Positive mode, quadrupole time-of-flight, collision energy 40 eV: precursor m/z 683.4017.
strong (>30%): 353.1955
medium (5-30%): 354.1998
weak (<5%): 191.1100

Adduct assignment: [2M+Na]+
Write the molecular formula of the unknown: C18H26N4O2
Identify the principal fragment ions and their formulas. 353.1955 C18H26N4NaO2+
Inferred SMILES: Cc1ccc(CCNC(=O)N2CCCN(C(=O)C3CC3)CC2)cn1
